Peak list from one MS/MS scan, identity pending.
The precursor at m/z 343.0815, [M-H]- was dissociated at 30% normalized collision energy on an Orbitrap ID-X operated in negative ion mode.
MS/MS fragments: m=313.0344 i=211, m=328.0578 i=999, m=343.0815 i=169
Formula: C18H16O7
Smiles: O=C1c2c(cc(OC)c(OC)c2O)C(=O)c2cc(C)c(O)c(OC)c21
Name: Obtusin
Main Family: Fabaceae
